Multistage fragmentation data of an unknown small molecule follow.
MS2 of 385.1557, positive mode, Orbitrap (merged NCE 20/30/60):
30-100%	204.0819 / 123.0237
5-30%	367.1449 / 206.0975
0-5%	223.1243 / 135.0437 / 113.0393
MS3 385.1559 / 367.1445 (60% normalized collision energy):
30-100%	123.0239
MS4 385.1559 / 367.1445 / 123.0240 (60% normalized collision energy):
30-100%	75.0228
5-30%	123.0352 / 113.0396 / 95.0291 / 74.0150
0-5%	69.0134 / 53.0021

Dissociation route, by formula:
C21H22FN2O4+, minus H2O gives C21H20FN2O3+, minus C14H16N2O2 gives C7H4FO+
Ion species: [M+H]+. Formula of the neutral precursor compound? C21H21FN2O4. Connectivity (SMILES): O=C(Cc1cccc(C(=O)O)c1)NC1CCN(C(=O)c2ccccc2F)CC1.
